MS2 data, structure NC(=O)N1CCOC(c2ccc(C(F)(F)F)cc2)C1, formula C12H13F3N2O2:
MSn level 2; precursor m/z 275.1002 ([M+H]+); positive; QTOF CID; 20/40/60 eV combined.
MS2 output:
mz	I(rel)
109.0450	5
118.0653	5
128.0623	5
130.0654	9
133.0453	15
141.0511	6
144.0811	5
148.0565	5
151.0361	10
153.0515	7
159.0426	15
166.0465	8
177.0515	11
186.0529	4
187.0607	8
188.0686	10
214.0851	16
232.0952	100
257.0900	4
275.1005	23
CCS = 159.1
